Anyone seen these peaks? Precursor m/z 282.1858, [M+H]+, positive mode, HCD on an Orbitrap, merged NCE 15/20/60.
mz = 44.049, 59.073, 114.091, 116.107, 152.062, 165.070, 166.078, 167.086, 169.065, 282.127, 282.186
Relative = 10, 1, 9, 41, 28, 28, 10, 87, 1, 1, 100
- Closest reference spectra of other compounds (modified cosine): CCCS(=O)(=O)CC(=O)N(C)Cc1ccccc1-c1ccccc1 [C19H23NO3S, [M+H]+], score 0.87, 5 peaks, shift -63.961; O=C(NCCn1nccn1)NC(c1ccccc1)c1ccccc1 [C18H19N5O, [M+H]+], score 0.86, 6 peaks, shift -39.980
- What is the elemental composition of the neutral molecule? C19H23NO
- What's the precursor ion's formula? C19H24NO+
- Interpreted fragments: 167.086 C13H11+; 166.078 C13H10+; 165.070 C13H9+; 116.107 C6H14NO+; 114.091 C6H12NO+; 44.049 C2H6N+
- Which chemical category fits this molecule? Benzene and substituted derivatives / Diphenylmethanes
- Please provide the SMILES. CN1CCC(OC(c2ccccc2)c2ccccc2)CC1
- Which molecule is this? diphenylpyraline
